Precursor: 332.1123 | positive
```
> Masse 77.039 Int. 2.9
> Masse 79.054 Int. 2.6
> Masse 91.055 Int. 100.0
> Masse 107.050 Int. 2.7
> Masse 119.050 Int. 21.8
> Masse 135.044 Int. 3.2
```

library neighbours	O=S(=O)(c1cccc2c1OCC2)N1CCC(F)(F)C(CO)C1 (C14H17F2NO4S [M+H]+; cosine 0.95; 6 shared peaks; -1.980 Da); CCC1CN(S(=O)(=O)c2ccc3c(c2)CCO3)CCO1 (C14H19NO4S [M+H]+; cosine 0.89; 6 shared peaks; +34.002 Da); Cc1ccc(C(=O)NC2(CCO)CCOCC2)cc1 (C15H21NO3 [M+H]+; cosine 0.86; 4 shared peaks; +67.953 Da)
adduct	[M+H]+
neutral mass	331.1054
formula	C15H19F2NO3S
groups	sulfonamide, benzene ring
smiles	O=S(=O)(NCC1CCCCC1(F)F)c1cccc2c1OCC2
instrument	Bruker timsTOF Pro 2
collision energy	60 eV
ccs	169.2
